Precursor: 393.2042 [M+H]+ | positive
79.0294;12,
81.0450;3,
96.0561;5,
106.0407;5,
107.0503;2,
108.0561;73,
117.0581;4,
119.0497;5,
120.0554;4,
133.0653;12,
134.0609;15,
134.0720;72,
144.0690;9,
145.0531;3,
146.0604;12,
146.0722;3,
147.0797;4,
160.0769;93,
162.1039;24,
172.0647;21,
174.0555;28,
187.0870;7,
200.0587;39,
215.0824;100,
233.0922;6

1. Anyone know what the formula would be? C21H24N6O2
2. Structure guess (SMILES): c1ccnc(N2CCC(NC(=O)c3nc(-c4cccc(OC)c4)[nH]c3C)CC2)n1
3. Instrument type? Bruker timsTOF Pro 2
4. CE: 60 eV
5. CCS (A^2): 205.7
